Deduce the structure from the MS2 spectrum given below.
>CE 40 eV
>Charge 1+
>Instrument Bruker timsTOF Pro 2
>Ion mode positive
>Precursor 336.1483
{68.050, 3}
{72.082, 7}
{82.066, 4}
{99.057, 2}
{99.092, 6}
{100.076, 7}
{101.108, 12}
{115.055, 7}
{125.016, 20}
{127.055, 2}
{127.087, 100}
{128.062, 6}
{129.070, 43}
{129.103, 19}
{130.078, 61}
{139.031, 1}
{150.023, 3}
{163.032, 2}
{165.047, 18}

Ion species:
[M+H]+
Provide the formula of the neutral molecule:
C17H22ClN3O2
Deduced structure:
CCN1CCN(C(=O)NC2CC(c3ccc(Cl)cc3)C2)CC1=O
